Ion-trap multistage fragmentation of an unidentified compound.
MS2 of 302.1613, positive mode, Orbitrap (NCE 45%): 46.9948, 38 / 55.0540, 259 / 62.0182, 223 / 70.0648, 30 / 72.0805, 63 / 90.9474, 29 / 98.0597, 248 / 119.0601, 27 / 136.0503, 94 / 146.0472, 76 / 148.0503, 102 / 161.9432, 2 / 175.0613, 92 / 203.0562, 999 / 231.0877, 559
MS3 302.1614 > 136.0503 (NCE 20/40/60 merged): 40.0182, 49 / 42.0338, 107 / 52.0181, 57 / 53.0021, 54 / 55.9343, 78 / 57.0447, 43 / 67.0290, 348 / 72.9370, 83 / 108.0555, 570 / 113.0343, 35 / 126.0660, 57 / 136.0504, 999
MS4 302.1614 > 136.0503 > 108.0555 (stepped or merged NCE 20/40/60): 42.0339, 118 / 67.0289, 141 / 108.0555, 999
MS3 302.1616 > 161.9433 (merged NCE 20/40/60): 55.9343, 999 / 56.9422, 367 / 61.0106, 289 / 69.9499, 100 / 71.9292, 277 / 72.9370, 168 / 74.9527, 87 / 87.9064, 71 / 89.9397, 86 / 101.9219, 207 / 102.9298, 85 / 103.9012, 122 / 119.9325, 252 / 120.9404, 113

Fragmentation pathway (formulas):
C15H20N5O2+ -(C9H14N2O)-> C6H6N3O+ -(CO)-> C5H6N3+
ADDUCT: [M+H]+
FORMULA: C15H19N5O2
SMILES: CCOc1ccc(-n2ncc(C(=O)N3CCCC3)c2C)nn1
